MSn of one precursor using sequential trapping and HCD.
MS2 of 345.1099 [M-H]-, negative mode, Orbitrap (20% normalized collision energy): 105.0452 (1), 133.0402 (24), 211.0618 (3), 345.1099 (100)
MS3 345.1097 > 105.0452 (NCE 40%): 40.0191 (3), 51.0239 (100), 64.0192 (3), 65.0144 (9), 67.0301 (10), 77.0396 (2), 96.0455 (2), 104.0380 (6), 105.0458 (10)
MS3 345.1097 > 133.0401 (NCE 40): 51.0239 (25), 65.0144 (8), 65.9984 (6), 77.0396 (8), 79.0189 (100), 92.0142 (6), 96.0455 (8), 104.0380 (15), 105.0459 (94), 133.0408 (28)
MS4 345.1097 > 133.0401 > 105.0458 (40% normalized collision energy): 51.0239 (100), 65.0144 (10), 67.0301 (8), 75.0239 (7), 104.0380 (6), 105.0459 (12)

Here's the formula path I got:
C18H13N6O2- -(C12H8N4O2)-> C6H5N2-
C18H13N6O2- -(C11H8N4O)-> C7H5N2O- -(CO)-> C6H5N2-
Formula	C18H14N6O2
Smiles	O=C(Nc1ccc(Nc2ncccn2)cc1)c1cn[nH]c1-c1ccco1
